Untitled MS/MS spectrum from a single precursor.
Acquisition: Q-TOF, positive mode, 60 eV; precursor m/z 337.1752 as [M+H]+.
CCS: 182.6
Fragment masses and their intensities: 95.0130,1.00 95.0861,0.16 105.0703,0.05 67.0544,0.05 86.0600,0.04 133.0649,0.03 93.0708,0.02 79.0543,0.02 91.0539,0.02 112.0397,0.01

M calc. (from [M+H]+): 337.1752 - 1.0073 = 336.1679 Da
Of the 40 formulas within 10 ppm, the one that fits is C17H24N2O5 (-1.8 ppm, RDBE 7).
Observed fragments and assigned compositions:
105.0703 C8H9+, loss of C9H16N2O5
95.0861 C7H11+, loss of C10H14N2O5
95.0130 C5H3O2+, loss of C12H22N2O3
86.0600 C4H8NO+, loss of C13H17NO4
67.0544 C5H7+, loss of C12H18N2O5
Observed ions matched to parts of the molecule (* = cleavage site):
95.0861 *C1CCCCCC1*
95.0130 *C(=O)c1ccco1
67.0544 *CCCCC*
Identified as O=C(CCCNC(=O)c1ccco1)NC1CCCCCC1C(=O)O (molecular formula C17H24N2O5).
A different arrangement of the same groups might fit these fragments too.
